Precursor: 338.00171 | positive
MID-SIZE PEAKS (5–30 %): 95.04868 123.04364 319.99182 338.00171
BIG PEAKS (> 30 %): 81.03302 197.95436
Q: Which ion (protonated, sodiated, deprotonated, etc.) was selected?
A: [M+H]+
Q: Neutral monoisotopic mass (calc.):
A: 336.9950
Q: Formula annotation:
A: C14H12BrNO4
Q: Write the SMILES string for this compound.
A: O=C(CCc1ccco1)Nc1cc(Br)cc(C(=O)O)c1
Q: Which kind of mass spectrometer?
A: Orbitrap ID-X
Q: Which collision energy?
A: NCE 20
